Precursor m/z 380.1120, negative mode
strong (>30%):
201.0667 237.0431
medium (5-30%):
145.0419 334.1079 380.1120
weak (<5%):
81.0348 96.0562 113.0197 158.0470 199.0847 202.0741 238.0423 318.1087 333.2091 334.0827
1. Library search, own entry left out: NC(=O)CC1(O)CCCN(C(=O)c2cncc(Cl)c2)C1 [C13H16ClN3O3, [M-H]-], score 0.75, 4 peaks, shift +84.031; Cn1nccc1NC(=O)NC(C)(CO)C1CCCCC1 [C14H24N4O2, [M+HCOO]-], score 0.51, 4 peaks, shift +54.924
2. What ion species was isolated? [M+HCOO]-
3. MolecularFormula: C15H18ClN5O2
4. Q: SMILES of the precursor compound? Cn1cnnc1CC1(O)CCCN(C(=O)c2ccncc2Cl)C1
5. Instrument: Bruker timsTOF Pro 2
6. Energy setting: stepped 20/40/60 eV
7. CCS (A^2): 181.1
